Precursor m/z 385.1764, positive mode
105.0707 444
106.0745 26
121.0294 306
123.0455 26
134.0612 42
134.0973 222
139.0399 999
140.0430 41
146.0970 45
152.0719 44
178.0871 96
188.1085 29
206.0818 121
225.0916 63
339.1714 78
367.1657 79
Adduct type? [M+H]+
State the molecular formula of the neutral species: C21H24N2O5
Any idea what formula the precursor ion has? C21H25N2O5+
Major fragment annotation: 367.1657 C21H23N2O4+; 339.1714 C20H23N2O3+; 206.0818 C11H12NO3+; 178.0871 C10H12NO2+; 139.0399 C7H7O3+; 134.0973 C9H12N+; 121.0294 C7H5O2+; 105.0707 C8H9+
What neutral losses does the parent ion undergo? H2O (water) to 367.1657, CH2O2 (formic acid (or H2O + CO)) to 339.1714
Which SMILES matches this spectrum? Cc1oc(CN(C)C(=O)C2CC(=O)N(CCc3ccccc3)C2)cc1C(=O)O
Which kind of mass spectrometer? Bruker timsTOF Pro 2
Which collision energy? 40 eV
CCS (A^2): 208.9
